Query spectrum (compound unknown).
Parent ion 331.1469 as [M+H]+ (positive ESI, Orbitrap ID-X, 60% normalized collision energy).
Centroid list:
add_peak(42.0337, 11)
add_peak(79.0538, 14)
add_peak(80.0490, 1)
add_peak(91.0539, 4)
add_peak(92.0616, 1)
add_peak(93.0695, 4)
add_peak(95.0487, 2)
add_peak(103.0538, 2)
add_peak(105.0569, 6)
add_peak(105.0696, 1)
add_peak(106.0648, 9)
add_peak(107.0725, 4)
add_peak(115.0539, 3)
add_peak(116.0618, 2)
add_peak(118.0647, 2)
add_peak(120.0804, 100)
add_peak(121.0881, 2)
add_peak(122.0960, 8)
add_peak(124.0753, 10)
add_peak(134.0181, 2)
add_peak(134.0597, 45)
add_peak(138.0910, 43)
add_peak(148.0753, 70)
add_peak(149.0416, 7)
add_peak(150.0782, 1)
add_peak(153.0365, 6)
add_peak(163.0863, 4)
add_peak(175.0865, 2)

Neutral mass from [M+H]+: 331.1469 - 1.0073 = 330.1396 Da.
29 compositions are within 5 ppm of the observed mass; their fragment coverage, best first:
C10H18N8O5 -1.2 ppm, 100%
C18H22N2O2S -1.7 ppm, 100%
C11H19FN8OS +2.9 ppm, 100%
Fragment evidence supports C18H22N2O2S and C10H18N8O5 equally; accepted formula C18H22N2O2S at -1.7 ppm with RDBE 9.
Fragment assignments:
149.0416 C9H9S+, loss of C9H14N2O2
148.0753 C9H10NO+, loss of C9H13NOS
134.0597 C8H8NO+, loss of C10H15NOS
122.0960 C8H12N+, loss of C10H11NO2S
120.0804 C8H10N+, loss of C10H13NO2S
106.0648 C7H8N+, loss of C11H15NO2S
105.0569 C7H7N+, loss of C11H16NO2S
79.0538 C6H7+, loss of C12H16N2O2S
42.0337 C2H4N+, loss of C16H19NO2S
Structural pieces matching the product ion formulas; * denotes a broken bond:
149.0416 *CC1(*)CCCc2sccc21
148.0753 *C(=O)c1cccc(N(C)C)c1
122.0960 *c1cccc(N(C)C)c1
120.0804 *c1cccc(N(C)C)c1
Thus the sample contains 3-(dimethylamino)-N-[(4-hydroxy-4,5,6,7-tetrahydro-1-benzothiophen-4-yl)methyl]benzamide (C18H22N2O2S), drawn as CN(C)c1cccc(C(=O)NCC2(O)CCCc3sccc32)c1.
Chiral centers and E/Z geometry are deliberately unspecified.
